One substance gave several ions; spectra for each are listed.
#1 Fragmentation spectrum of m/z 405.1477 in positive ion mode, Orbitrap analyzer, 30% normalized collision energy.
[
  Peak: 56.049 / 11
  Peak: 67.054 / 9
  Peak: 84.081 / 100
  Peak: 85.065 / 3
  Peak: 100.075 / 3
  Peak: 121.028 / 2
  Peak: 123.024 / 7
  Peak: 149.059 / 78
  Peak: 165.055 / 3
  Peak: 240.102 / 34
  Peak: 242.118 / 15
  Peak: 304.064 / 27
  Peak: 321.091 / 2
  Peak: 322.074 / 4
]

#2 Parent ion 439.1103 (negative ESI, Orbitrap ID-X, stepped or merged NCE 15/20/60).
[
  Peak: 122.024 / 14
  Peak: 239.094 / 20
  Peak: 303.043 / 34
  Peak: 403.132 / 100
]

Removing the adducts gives 404.1404 from 405.1477 as [M+H]+; 404.1409 from 439.1103 as [M+Cl]-.
formula: C20H24N2O5S
fragments: from the [M+H]+ precursor, 304.064 C15H14NO4S+; 242.118 C15H16NO2+; 240.102 C15H14NO2+; 149.059 C9H9O2+; 84.081 C5H10N+
smiles: CCOc1cccc(C(=O)Nc2ccc(S(=O)(=O)NCC3CCCO3)cc2)c1
